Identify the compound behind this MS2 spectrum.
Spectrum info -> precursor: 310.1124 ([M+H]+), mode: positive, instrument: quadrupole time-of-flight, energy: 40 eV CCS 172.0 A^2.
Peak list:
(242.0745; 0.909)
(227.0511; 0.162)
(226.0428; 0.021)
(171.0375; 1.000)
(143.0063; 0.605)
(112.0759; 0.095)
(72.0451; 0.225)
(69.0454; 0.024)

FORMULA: C15H17ClFN3O
SMILES: CC(C)(C(=O)NCCn1ccnc1)c1ccc(Cl)cc1F
